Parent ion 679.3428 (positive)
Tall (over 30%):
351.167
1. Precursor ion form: [2M+Na]+
2. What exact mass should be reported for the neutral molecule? 328.1762
3. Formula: C17H23F3N2O
4. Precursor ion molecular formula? C34H46F6N4NaO2+
5. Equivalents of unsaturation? 6
6. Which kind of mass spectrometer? Bruker timsTOF Pro 2
7. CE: 40 eV
8. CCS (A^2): 246.4
